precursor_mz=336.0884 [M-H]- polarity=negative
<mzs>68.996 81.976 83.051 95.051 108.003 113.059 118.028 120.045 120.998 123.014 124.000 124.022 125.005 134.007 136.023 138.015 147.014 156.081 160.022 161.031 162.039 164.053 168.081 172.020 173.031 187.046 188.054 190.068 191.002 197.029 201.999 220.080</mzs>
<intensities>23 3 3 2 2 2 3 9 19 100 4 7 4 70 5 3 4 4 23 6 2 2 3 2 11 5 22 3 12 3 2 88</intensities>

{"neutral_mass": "337.0959", "formula": "C14H18F3NO3S", "smiles": "S(=O)(c1ccccc1NCC1(CO)CCOCC1)C(F)(F)F", "instrument": "Bruker timsTOF Pro 2", "collision_energy": "60 eV", "ccs": "168.4"}
